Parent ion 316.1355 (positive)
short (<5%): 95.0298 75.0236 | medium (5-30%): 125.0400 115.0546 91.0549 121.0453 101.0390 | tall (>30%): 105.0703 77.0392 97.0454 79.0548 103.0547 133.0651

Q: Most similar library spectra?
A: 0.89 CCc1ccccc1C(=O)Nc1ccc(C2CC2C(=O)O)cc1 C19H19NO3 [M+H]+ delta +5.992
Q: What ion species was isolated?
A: [M+H]+
Q: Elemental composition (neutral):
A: C18H18FNO3
Q: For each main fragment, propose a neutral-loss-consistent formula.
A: 105.0703 C8H9+, 97.0454 C6H6F+, 79.0548 C6H7+
Q: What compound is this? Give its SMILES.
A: CCc1ccccc1C(=O)NC(CC(=O)O)c1ccc(F)cc1
Q: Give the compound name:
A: 3-[(2-ethylphenyl)formamido]-3-(4-fluorophenyl)propanoic acid
Q: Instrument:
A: Bruker timsTOF Pro 2
Q: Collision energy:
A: 60 eV
Q: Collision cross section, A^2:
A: 173.0
